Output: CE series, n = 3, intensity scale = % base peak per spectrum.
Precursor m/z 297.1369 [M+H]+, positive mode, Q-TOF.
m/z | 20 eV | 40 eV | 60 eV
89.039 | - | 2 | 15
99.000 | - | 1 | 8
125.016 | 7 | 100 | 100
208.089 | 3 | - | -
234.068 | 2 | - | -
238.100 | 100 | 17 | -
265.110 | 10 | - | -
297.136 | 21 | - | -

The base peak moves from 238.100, C13H17ClNO+, at the lowest energy to 125.016, C7H6Cl+, at the highest.
{"fragments": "238.100 C13H17ClNO+; 125.016 C7H6Cl+; 89.039 C7H5+", "formula": "C15H21ClN2O2", "smiles": "CNC(=O)C1(COC)CCCN1Cc1ccccc1Cl", "name": "1-[(2-chlorophenyl)methyl]-2-(methoxymethyl)-N-methylpyrrolidine-2-carboxamide"}
